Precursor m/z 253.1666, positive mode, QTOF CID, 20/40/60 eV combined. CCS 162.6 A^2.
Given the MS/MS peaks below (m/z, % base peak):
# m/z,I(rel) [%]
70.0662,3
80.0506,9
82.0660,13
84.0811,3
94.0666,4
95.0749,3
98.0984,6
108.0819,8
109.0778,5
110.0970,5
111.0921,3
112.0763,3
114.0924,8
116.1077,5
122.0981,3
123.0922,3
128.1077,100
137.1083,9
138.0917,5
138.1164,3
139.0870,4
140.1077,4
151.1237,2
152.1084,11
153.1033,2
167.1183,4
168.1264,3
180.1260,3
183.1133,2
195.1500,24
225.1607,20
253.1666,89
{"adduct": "[M+H]+", "formula": "C12H20N4O2", "smiles": "CC1CN(Cc2cn(C3COC3)nn2)CC(C)O1"}
